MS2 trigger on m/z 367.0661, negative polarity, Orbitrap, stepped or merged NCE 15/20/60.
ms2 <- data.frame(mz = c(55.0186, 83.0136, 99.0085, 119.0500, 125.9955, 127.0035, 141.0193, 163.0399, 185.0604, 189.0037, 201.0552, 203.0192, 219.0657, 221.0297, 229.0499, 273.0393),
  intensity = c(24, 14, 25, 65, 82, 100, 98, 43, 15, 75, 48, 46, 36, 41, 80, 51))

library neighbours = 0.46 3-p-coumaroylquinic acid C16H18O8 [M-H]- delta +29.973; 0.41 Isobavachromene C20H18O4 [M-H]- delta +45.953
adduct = [M-H]-
candidate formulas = C14H19Cl2F5O (+0.2 ppm), C16H16O10 (-2.6 ppm), C26H9FN2 (-4.3 ppm); 84 CHNOPSFCl formulas within 5 ppm
formula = C16H16O10
diagnostic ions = 163.0399 = coumarate
smiles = c1cc(C=CC(=O)OC(C(=O)O)C(O)(CC(=O)O)C(=O)OC)ccc1O
